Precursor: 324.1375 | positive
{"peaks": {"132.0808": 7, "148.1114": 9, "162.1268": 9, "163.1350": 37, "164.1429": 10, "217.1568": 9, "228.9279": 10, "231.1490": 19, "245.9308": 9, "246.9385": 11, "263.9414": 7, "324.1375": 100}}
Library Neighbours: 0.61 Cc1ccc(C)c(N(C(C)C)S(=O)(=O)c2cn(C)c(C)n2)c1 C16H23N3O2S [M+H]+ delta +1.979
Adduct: [M+H]+
Formula: C15H21N3O3S
Precursor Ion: C15H22N3O3S+
Smiles: Cc1onc(N)c1S(=O)(=O)N(C)c1ccc(C(C)(C)C)cc1
Instrument: Orbitrap ID-X
Collision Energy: 20% (normalized)
